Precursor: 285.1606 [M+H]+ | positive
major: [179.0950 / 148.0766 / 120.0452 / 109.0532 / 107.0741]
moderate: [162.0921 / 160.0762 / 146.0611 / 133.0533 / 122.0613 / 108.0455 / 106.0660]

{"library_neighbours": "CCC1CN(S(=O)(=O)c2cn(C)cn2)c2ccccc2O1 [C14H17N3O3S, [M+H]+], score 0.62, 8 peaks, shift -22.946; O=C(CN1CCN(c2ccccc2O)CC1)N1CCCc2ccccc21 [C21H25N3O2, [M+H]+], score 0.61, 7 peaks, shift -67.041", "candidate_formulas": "C17H20N2O2 (+3.0 ppm), C16H25ClO2 (-3.5 ppm), C12H18F2N6 (-9.8 ppm); 22 CHNOPSFCl formulas within 10 ppm", "formula": "C17H20N2O2", "rdbe": "9", "smiles": "Cc1cccnc1CN1CC(C)(CO)Oc2ccccc21", "instrument": "Bruker timsTOF Pro 2", "collision_energy": "40 eV", "ccs": "163.1"}
